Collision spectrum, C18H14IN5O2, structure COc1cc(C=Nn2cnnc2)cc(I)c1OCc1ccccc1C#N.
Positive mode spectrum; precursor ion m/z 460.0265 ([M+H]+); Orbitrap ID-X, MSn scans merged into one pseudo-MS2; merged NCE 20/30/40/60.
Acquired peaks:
major: 70.0398 [C2H4N3+],116.0494 [C8H6N+],221.0709,249.0656. moderate: 63.0228,65.0385,89.0385 [C7H5+],121.0283,192.0681,193.0760,246.9249 [C7H4IO2+],247.9326,264.0889,274.9436,390.9937 [C16H12IN2O2+].
